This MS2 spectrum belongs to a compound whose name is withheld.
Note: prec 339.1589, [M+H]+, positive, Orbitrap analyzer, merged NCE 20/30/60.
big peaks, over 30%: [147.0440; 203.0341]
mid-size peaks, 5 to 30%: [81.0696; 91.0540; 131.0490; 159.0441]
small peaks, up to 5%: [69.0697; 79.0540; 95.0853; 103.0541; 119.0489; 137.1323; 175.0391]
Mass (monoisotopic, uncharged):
338.1518
Which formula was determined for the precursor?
C21H23O4+
Formula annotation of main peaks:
203.0341 C11H7O4+, 159.0441 C10H7O2+, 81.0696 C6H9+
Neutral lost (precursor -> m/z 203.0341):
C10H16
State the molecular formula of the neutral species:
C21H22O4
Class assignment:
Prenol lipids / Terpene lactones
Substructures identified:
benzene ring; furan; prenyl
Molecular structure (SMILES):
CC(C)=CCCC(C)=CCOc1c2ccoc2cc2oc(=O)ccc12
What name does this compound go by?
Bergamottin
